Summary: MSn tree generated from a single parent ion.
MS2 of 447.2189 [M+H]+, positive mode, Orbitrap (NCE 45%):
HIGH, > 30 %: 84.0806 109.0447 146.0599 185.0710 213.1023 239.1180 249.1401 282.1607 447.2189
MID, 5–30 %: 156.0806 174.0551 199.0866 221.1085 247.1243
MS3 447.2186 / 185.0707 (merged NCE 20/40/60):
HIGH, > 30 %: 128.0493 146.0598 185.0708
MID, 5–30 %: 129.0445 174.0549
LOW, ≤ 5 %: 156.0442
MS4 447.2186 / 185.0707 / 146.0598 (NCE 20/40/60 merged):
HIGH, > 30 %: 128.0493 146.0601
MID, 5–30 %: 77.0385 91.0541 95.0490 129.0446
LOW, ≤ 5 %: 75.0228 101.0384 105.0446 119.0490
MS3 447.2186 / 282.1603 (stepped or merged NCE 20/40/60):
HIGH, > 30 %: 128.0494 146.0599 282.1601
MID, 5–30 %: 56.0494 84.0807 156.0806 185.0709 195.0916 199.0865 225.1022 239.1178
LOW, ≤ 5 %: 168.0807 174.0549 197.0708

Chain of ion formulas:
C26H28FN4O2+, minus C15H19FN2O gives C11H9N2O+, minus C2HN gives C9H8NO+
C26H28FN4O2+, minus C9H8FNO gives C17H20N3O+
- Elemental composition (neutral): C26H27FN4O2
- Inferred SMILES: O=C(c1nccc2ccccc12)N1CCCN(C2CCN(Cc3ccc(F)cc3)C2=O)CC1
- Name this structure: 1-[(4-FLUOROPHENYL)METHYL]-3-[4-(ISOQUINOLINE-1-CARBONYL)-1,4-DIAZEPAN-1-YL]PYRROLIDIN-2-ONE
